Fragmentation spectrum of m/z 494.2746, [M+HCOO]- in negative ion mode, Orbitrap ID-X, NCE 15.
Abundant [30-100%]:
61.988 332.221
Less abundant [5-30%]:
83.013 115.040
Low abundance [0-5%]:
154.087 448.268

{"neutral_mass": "449.2777", "formula": "C25H39NO6", "fragments": "448.268 C25H38NO6-; 154.087 C8H12NO2-; 115.040 C5H7O3-; 83.013 C4H3O2-"}
